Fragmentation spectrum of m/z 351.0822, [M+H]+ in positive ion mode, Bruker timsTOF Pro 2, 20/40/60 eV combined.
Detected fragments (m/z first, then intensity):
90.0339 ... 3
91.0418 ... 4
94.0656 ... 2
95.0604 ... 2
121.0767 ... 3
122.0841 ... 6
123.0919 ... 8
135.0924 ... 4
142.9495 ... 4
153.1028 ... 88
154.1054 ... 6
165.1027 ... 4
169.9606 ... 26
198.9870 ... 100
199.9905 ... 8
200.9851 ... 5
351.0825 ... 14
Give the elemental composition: C15H19BrN4O
Report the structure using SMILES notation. n1(C)nccc1C1OCCC1CNc1cc(C)c(Br)cn1
Library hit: 5-bromo-4-methyl-N-{[(2R,3S)-2-(1-methyl-1H-pyrazol-5-yl)oxolan-3-yl]methyl}pyridin-2-amine
